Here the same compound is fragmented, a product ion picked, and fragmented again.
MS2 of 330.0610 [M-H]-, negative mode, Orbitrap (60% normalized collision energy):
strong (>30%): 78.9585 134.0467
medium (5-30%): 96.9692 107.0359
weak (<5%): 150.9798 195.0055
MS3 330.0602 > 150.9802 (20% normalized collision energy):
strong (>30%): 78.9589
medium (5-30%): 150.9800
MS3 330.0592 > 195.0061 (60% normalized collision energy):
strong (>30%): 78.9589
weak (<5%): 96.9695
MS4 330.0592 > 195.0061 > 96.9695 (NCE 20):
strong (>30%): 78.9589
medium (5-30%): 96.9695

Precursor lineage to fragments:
C10H13N5O6P- -(C7H9N5O)-> C3H4O5P-
C10H13N5O6P- -(C5H5N5)-> C5H8O6P- -(C5H6O2)-> H2O4P-
{"formula": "C10H14N5O6P", "class": "Nucleosides, nucleotides, and analogues > Purine nucleotides > Purine deoxyribonucleotides", "smiles": "Nc1ncnc2c1ncn2C1CC(O)C(COP(=O)(O)O)O1", "reported_from": "Homo sapiens, Escherichia coli"}
